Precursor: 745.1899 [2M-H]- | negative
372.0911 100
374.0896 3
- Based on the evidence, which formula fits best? C19H19NO5S
- Instrument: Bruker timsTOF Pro 2
- Which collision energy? 20 eV
- CCS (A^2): 264.3
